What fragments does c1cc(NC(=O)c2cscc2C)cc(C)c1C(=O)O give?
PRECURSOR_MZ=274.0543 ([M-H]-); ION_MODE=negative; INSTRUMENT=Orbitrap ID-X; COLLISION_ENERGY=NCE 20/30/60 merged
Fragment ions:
41.998; 0.03
56.980; 0.28
97.011; 0.63
132.045; 0.06
176.035; 0.07
187.058; 0.03
230.064; 0.63
274.054; 1.00
